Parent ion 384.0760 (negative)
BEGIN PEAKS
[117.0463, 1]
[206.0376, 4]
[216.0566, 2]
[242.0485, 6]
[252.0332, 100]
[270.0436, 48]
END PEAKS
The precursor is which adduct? [M-H]-. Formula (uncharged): C19H16ClN3O4. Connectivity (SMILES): O=C(O)CCCC(=O)Nc1cc(Cl)ccc1-c1nc2ccccc2nc1O. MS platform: Bruker timsTOF Pro 2. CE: 40 eV. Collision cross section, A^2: 187.6.
